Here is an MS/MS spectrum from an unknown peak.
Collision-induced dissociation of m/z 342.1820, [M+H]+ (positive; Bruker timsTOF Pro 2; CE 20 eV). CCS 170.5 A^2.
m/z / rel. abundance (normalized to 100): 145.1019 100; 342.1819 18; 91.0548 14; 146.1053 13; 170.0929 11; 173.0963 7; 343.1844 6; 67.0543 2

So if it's [M+H]+, the molecule itself is 342.1820 - 1.0073 = 341.1747 Da.
A 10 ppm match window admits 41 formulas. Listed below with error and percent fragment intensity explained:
C12H23N9OS +0.3 ppm, 96%
C16H24FN3O4 -1.1 ppm, 96%
C19H23N3O3 +2.3 ppm, 96%
C14H24ClN7O +4.8 ppm, 96%
Coverage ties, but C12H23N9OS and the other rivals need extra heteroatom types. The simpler C19H23N3O3 is right (+2.3 ppm; RDBE 10).
With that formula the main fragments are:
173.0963 C12H13O+, loss of C7H11N3O2
170.0929 C7H12N3O2+, loss of C12H12O
145.1019 C11H13+, loss of C8H11N3O3
91.0548 C7H7+, loss of C12H17N3O3; benzyl/tropylium
Assign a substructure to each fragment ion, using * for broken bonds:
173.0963 *C(=O)C1(Cc2ccccc2)CCC1
170.0929 *N1CCOC(c2nnc(C)o2)C1
145.1019 *C1(Cc2ccccc2)CCC1
91.0548 *Cc1ccccc1
Best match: Cc1nnc(C2CN(C(=O)C3(Cc4ccccc4)CCC3)CCO2)o1 [C19H23N3O3]
